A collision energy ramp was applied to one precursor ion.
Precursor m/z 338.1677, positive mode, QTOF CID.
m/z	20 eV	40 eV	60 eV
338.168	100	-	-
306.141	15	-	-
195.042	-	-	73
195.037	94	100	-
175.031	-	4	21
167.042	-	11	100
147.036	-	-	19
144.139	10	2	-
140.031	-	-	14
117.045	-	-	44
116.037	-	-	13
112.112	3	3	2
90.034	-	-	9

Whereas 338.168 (C17H22F2N3O2+) is the most intense fragment under gentle conditions, 167.042 (C8H5F2N2+) prevails under harsh ones.
Q: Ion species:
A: [M+H]+
Q: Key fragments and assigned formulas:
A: 306.141 C16H18F2N3O+; 195.037 C9H5F2N2O+; 167.042 C8H5F2N2+; 117.045 C7H5N2+; 116.037 C7H4N2+
Q: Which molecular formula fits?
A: C17H21F2N3O2
Q: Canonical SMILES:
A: COC1CCN(C(=O)c2ccc3[nH]c(C(F)F)nc3c2)CC1(C)C
